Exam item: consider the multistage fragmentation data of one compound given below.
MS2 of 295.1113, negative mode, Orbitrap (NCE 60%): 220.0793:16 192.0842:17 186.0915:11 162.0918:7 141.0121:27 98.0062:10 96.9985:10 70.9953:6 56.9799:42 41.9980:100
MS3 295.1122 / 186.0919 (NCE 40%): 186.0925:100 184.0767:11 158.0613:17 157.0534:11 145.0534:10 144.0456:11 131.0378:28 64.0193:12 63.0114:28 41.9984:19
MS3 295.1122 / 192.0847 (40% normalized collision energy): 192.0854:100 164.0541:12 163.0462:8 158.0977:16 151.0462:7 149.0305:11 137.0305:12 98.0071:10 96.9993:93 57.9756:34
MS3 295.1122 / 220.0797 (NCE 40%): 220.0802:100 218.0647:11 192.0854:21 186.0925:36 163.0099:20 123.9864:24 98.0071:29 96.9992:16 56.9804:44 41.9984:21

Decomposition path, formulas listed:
C14H19N2O3S-, minus C3H5NO3 gives C11H14NS-
C14H19N2O3S-, minus C2H5NO2 gives C12H14NOS-
adduct: [M-H]-
formula: C14H20N2O3S
smiles: O=C(N)c1cc(NC(=O)C2(OC)CCCCCC2)cs1
